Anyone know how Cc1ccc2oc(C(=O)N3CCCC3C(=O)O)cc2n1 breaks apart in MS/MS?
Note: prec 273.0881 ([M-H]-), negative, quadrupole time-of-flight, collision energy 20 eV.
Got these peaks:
dominant (30-100%) | 229.098 [C13H13N2O2-] 132.046 [C8H6NO-]
intermediate (5-30%) | 160.041 [C9H6NO2-] 273.086
minor (0-5%) | 108.044 [C6H6NO-] 172.074 172.080
Ion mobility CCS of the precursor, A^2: 175.6
